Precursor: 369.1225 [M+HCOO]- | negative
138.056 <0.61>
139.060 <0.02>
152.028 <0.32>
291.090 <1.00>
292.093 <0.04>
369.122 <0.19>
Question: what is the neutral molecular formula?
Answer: C16H21ClN2O3
Question: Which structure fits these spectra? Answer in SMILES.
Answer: COCC(NC(=O)NC1C=CC(CO)C1)c1ccc(Cl)cc1
Question: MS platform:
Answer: Bruker timsTOF Pro 2
Question: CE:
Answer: 20 eV
Question: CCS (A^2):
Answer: 189.6
